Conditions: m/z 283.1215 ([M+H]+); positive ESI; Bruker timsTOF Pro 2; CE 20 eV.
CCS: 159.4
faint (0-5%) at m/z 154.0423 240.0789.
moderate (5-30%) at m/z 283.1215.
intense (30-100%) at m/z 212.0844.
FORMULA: C14H19ClN2O2
PRECURSOR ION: C14H20ClN2O2+
FRAGMENTS: 212.0844 C11H15ClNO+, 154.0423 C8H9ClN+
GROUPS: amide; primary amine; benzene ring; morpholine; aryl chloride
SMILES: CC(N)C(=O)N1CC(c2ccccc2Cl)OCC1C
